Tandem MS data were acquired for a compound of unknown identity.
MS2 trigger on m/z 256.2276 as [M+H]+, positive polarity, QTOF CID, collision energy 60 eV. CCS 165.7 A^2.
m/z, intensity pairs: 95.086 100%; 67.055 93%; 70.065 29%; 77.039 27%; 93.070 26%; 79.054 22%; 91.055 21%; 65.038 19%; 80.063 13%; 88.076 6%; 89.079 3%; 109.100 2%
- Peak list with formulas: 95.086 C7H11+; 70.065 C4H8N+; 67.055 C5H7+
- Suggest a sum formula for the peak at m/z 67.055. C5H7+
- Proposed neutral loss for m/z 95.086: C8H19NO2
- Predicted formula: C15H29NO2
- Anyone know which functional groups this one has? alcohol, secondary amine
- Top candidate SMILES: CC1(C)CC(NC2CCC(CO)CC2)C(C)(C)O1
